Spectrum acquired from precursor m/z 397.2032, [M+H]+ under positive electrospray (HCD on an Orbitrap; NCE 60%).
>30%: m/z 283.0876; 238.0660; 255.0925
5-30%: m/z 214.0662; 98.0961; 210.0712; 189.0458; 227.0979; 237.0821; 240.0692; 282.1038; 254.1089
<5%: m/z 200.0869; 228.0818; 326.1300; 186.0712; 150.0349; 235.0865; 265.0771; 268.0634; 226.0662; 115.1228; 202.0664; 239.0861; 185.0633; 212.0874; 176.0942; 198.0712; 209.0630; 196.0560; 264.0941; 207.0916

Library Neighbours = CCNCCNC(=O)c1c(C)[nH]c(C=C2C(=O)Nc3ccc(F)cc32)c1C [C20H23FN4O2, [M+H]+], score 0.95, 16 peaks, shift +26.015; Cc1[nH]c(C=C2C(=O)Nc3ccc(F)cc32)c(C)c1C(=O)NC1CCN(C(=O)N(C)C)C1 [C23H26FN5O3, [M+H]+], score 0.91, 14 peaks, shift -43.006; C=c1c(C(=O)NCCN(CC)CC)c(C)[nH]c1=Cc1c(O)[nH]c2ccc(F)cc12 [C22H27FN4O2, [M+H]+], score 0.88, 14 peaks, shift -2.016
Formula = C22H25FN4O2
Fragments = 283.0876 C16H12FN2O2+, 255.0925 C15H12FN2O+, 240.0692 C14H9FN2O+, 238.0660 C15H9FNO+, 237.0821 C15H10FN2+, 227.0979 C14H12FN2+, 210.0712 C14H9FN+, 98.0961 C6H12N+
Groups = amide; lactam; tertiary amine; benzene ring; pyrrolidine; aryl fluoride
Smiles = Cc1[nH]c(C=C2C(=O)Nc3ccc(F)cc32)c(C)c1C(=O)NCCN1CCCC1
Name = Toceranib
